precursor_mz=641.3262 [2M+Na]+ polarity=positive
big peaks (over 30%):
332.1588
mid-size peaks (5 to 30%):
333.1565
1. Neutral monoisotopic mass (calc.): 309.1689
2. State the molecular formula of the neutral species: C15H23N3O4
3. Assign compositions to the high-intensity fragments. 332.1588 C15H23N3NaO4+
4. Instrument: Bruker timsTOF Pro 2
5. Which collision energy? 20 eV
6. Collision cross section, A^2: 261.6
